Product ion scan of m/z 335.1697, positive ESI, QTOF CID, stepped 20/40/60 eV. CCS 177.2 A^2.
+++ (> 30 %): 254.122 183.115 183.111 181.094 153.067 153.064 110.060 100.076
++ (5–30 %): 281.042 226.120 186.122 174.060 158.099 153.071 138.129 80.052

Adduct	[M+H]+
Neutral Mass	334.1617
Formula	C14H21F3N4O2
Smiles	O=C(NCc1nc(C)c(C)o1)N1CCN(CC(F)(F)F)C(C)C1
